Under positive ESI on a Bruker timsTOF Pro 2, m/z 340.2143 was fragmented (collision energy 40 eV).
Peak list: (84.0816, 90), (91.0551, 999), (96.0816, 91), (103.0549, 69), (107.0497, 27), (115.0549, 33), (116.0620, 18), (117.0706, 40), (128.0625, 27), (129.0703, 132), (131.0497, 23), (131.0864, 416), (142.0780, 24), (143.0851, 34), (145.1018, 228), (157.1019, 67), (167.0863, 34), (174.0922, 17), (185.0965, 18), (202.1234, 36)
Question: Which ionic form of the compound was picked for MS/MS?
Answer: [M+H]+
Question: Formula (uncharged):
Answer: C19H25N5O
Question: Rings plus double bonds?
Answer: 10
Question: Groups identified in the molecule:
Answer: amide, benzene ring
Question: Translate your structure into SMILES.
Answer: O=C(Cn1nnnc1C1CCCC1)NCC1(c2ccccc2)CCC1
